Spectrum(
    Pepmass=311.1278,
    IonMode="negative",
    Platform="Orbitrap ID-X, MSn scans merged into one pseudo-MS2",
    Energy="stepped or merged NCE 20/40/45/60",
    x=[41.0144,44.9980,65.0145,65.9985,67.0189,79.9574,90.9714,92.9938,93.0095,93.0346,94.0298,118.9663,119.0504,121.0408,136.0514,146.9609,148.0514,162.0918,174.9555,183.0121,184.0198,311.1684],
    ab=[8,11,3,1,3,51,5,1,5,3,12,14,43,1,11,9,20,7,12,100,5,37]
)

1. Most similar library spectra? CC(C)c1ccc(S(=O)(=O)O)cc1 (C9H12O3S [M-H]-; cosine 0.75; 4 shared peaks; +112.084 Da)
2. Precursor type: [M+Cl]-
3. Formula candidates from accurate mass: C14H20N4O2 (-0.8 ppm), C9H20F4N4O (+3.9 ppm), C13H24O6 (+4.0 ppm), C11H21FN4O3 (-5.0 ppm); 6 CHNOPSFCl formulas within 5 ppm
4. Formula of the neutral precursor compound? C14H20N4O2
5. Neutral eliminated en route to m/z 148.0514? C7H14ClNO
6. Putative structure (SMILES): O=C(Nc1cnn(CC2CC2)c1)N1CC(O)C2(CC2)C1
7. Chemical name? N-[1-(cyclopropylmethyl)-1H-pyrazol-4-yl]-7-hydroxy-5-azaspiro[2.4]heptane-5-carboxamide
